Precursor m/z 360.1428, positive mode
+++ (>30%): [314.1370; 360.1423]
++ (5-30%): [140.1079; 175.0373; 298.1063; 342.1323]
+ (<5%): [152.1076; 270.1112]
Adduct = [M+H]+
Formula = C17H20F3NO4
Smiles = O=C(O)CCC1CCCN(C(=O)COc2cccc(C(F)(F)F)c2)C1
Instrument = Bruker timsTOF Pro 2
Collision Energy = 20 eV
Ccs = 177.8
